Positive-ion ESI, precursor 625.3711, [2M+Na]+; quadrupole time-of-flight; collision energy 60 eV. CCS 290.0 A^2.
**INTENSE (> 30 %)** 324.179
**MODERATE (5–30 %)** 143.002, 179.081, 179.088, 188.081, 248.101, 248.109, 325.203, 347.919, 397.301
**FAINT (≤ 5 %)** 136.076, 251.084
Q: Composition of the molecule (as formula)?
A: C16H23N5O
Q: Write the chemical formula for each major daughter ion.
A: 324.179 C16H23N5NaO+, 136.076 C8H10NO+
Q: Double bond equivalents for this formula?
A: 8
Q: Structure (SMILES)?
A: Cc1nc(C2CCCCN2C(=O)c2cccn2C(C)C)n[nH]1
